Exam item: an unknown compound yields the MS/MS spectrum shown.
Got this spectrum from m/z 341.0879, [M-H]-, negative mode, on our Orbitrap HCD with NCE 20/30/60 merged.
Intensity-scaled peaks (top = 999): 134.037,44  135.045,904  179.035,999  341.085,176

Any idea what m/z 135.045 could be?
C8H7O2-
What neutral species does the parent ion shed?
C6H10O5 (an anhydrohexose) to 179.035
Formula:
C15H18O9
Can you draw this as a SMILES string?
O=C(O)C=Cc1ccc(O)c(OC2OC(CO)C(O)C(O)C2O)c1
Name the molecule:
Caffeic acid 3-glucoside
